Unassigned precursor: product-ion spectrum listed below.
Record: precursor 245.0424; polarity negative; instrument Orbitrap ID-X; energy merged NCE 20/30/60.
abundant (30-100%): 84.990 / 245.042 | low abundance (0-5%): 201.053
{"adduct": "[M-H]-", "formula": "C11H9F3O3", "smiles": "O=C(O)C1CC1c1ccc(OC(F)(F)F)cc1"}
